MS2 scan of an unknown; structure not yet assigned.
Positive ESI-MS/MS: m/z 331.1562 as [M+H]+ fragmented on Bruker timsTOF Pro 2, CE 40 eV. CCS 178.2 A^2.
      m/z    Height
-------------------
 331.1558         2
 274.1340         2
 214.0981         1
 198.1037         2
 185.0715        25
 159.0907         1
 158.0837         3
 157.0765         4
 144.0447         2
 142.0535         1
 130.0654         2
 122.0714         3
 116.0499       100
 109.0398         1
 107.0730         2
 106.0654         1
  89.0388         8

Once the [M+H]+ adduct is accounted for, M = 331.1562 - 1.0073 = 330.1489 Da.
Considering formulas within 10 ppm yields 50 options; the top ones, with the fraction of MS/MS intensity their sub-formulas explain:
C17H19FN4O2 -0.8 ppm, 96%
C20H18N4O +2.6 ppm, 97%
C10H16F2N10O +3.8 ppm, 99%
C17H22N4OS -7.6 ppm, 95%
Candidate C20H18N4O preferred (+2.6 ppm, RDBE 14); candidates such as C10H16F2N10O achieve the same coverage only with more heteroatom kinds.
Going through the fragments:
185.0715 C11H9N2O+, loss of C9H10N2
157.0765 C10H9N2+, loss of C10H10N2O
122.0714 C6H8N3+, loss of C14H11NO
116.0499 C8H6N+, loss of C12H13N3O
89.0388 C7H5+, loss of C13H14N4O
Bond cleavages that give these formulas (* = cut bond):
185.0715 *C(=O)c1cc(C)n(-c2ccccc2)n1
157.0765 *c1cc(C)n(-c2ccccc2)n1
116.0499 *Cc1cccc(C#N)c1
89.0388 *Cc1cccc(*)c1
Identity: N-[(3-cyanophenyl)methyl]-N,5-dimethyl-1-phenyl-1H-pyrazole-3-carboxamide, C20H18N4O, structure n1(-c2ccccc2)nc(C(=O)N(C)Cc2cccc(C#N)c2)cc1C.
